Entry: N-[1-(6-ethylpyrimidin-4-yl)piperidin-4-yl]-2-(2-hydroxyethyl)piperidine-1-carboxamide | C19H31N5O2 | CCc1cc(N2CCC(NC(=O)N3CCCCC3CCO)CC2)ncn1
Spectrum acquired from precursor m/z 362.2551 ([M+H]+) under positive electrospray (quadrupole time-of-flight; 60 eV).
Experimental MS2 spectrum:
233.140; I=999 / 218.117; I=113 / 190.135; I=480 / 162.104; I=24 / 136.088; I=390 / 109.077; I=34
CCS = 190.0
